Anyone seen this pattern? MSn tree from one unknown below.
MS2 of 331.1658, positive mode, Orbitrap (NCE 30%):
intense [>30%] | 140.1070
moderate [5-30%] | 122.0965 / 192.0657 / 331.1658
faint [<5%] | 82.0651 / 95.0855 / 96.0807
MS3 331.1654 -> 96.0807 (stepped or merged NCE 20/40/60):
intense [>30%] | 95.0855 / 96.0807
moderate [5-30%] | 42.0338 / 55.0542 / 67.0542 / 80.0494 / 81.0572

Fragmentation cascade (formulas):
C18H23N2O4+ -(C12H13NO4)-> C6H10N+
Adduct	[M+H]+
Formula	C18H22N2O4
Smiles	COC(=O)c1cc2cc(NC(=O)CCC3CCNCC3)ccc2o1
Name	methyl 5-[3-(piperidin-4-yl)propanamido]-1-benzofuran-2-carboxylate
